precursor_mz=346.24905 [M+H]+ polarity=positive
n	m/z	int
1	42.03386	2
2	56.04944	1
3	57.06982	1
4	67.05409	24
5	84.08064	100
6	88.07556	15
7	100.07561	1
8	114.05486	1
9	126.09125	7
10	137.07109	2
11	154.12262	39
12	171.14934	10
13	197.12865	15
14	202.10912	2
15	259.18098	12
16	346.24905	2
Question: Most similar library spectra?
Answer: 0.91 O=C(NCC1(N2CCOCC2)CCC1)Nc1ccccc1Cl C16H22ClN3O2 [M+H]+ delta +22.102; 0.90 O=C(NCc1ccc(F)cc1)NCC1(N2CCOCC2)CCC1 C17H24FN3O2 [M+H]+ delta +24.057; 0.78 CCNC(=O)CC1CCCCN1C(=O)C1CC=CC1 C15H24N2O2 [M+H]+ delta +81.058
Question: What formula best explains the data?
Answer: C20H31N3O2
Question: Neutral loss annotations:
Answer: C4H9NO (morpholine) to 259.18098
Question: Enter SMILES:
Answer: CC(C)(C)c1ccc(NC(=O)NCC2(N3CCOCC3)CCC2)cc1
Question: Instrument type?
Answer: Orbitrap ID-X
Question: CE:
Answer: NCE 45%
